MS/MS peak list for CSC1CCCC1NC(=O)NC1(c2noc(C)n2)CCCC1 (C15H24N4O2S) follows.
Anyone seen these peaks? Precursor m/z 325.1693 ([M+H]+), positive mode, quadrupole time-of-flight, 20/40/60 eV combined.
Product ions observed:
S [30-100%]: 109.0765 [C6H9N2+] / 115.0580 [C6H11S+] / 132.0844 [C6H14NS+] / 151.0866 [C8H11N2O+] / 168.1134 [C8H14N3O+] | M [5-30%]: 67.0545 [C5H7+] / 84.0812 [C5H10N+] / 158.0641 [C7H12NOS+]
Collision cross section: 177.0
